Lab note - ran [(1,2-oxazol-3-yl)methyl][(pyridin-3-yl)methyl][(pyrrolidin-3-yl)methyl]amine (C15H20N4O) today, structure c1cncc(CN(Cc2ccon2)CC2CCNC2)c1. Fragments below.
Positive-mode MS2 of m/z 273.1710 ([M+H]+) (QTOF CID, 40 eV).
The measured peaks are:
65.0390 35 C5H5+
70.0658 66 C4H8N+
80.0497 21 C5H6N+
82.0653 91 C5H8N+
84.0809 231 C5H10N+
92.0498 999 C6H6N+
94.0655 476 C6H8N+
96.0810 68 C6H10N+
111.0557 41 C5H7N2O+
135.0924 155 C8H11N2+
151.0874 29 C8H11N2O+
202.0987 25 C11H12N3O+
Collision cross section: 161.8
